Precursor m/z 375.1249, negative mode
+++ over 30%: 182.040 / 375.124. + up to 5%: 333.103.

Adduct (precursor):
[M-H]-
Which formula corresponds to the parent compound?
C16H20N6O3S
Formula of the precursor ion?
C16H19N6O3S-
Assign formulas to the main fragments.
182.040 C7H8N3OS-
Inferred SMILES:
C1CC(c2ncno2)CCC1NC(=O)Cc1csc(N2CCNC2=O)n1
Annotated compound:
N-[4-(1,2,4-oxadiazol-5-yl)cyclohexyl]-2-[2-(2-oxoimidazolidin-1-yl)-1,3-thiazol-4-yl]acetamide
Instrument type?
Bruker timsTOF Pro 2
Energy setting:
20 eV
Collision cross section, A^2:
195.9
